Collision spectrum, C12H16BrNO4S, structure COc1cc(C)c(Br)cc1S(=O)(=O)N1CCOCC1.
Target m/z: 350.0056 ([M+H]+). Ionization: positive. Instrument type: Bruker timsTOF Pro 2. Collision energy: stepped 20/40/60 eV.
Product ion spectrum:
strong (>30%): 90.046 168.965 262.938 91.054 92.062 350.007 86.060 89.039 120.057
medium (5-30%): 108.057 77.039 198.974 170.980 214.971 183.952
CCS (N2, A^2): 164.1
